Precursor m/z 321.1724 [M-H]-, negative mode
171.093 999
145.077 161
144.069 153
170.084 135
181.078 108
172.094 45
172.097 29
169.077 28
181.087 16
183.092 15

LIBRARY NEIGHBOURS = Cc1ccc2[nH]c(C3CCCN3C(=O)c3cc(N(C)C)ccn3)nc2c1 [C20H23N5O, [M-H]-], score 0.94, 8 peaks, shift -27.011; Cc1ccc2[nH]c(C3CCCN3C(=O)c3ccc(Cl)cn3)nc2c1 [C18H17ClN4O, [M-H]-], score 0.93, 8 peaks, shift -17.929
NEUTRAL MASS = 322.1794
FORMULA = C19H22N4O
SMILES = Cc1ccc2[nH]c(C3CCCN3C(=O)c3ccc(C)n3C)nc2c1
INSTRUMENT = Bruker timsTOF Pro 2
COLLISION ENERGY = 60 eV
CCS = 180.2
